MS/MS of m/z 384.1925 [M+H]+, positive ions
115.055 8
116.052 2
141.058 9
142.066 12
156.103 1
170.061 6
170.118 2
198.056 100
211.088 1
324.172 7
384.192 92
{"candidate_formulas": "C13H27ClFN7O3 (+1.1 ppm), C21H25N3O4 (+1.9 ppm), C20H30ClNO4 (-2.9 ppm), C16H31F2N3OS2 (-6.4 ppm), C16H28ClF6N (+9.9 ppm); 69 CHNOPSFCl formulas within 10 ppm", "formula": "C21H25N3O4", "smiles": "COC(=O)CN1CCCC(CNC(=O)c2ccc(Oc3cccnc3)cc2)C1", "name": "methyl 2-[3-({[4-(pyridin-3-yloxy)phenyl]formamido}methyl)piperidin-1-yl]acetate", "instrument": "Bruker timsTOF Pro 2", "collision_energy": "20/40/60 eV combined", "ccs": "199.1"}
